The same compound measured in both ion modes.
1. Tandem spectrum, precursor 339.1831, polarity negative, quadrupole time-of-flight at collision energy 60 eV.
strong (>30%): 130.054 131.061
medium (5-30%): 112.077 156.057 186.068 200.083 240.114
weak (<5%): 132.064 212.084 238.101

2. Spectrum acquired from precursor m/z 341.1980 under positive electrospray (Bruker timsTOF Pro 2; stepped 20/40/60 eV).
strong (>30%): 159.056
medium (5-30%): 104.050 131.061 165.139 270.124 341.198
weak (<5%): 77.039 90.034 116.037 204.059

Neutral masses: 340.1904 from 339.1831 as [M-H]-, 340.1907 from 341.1980 as [M+H]+.
Question: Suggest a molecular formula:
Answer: C19H24N4O2
Question: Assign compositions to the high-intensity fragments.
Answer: from the [M+H]+ precursor, 270.124 C15H16N3O2+; 165.139 C10H17N2+; 159.056 C9H7N2O+; 131.061 C8H7N2+; 104.050 C7H6N+
Question: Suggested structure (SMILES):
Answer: Cc1n[nH]c2ccc(C(=O)N3CCCC(C(=O)NCC4CC4)C3)cc12
